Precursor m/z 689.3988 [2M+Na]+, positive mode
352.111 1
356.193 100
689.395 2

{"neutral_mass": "333.2052", "formula": "C18H27N3O3", "precursor_ion": "C36H54N6NaO6+", "instrument": "Bruker timsTOF Pro 2", "collision_energy": "20 eV", "ccs": "256.9"}
